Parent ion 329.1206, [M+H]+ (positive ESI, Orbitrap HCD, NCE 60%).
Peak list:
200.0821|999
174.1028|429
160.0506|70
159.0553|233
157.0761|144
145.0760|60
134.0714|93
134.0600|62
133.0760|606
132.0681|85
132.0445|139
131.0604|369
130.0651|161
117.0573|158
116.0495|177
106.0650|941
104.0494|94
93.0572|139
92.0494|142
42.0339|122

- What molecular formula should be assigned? C17H14F2N4O
- Annotation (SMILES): Cc1cc(NC(=O)Nc2ccc(F)c(F)c2)n(-c2ccccc2)n1
